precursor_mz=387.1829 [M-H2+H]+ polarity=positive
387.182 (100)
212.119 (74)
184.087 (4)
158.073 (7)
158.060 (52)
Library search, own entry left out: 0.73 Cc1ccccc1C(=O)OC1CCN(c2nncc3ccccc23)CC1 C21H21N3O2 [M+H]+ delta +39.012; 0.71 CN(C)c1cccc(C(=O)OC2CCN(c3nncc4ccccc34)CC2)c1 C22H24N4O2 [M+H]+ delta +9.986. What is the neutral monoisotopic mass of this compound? 388.1899. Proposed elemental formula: C23H24N4O2. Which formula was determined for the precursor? C23H23N4O2+. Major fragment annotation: 212.119 C13H14N3+; 184.087 C11H10N3+; 158.073 C9H8N3+; 158.060 C10H8NO+. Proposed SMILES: c1cccc2c(N3CCC(OC(=O)c4ccc5c(c4)N(C)CC5)CC3)nncc12. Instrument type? Bruker timsTOF Pro 2. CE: 20 eV.
